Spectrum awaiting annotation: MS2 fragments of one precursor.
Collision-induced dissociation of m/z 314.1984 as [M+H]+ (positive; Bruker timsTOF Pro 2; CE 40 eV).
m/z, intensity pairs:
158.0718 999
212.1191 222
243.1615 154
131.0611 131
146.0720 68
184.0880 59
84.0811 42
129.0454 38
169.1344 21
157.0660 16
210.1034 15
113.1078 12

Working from [M+H]+: M = 314.1984 - 1.0073 = 313.1911 Da.
There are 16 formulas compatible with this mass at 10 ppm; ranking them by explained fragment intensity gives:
C17H23N5O +2.8 ppm, 100%
C14H24FN5O2 -0.9 ppm, 44%
C15H28N3O2P -2.5 ppm, 29%
C9H27N7O3S +4.8 ppm, 29%
Highest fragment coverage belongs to C17H23N5O, which deviates by +2.8 ppm and has RDBE 9.
Going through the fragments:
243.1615 C14H19N4+, loss of C3H5NO
212.1191 C13H14N3+, loss of C4H10N2O
184.0880 C11H10N3+, loss of C6H14N2O
158.0718 C9H8N3+, loss of C8H16N2O
146.0720 C8H8N3+, loss of C9H16N2O
131.0611 C8H7N2+, loss of C9H17N3O
84.0811 C5H10N+, loss of C12H14N4O; tetrahydropyridinium (piperidine type)
In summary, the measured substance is c12ccccc1ncnc2N1CCC(N(C)C(=O)NCC)CC1, of composition C17H23N5O.
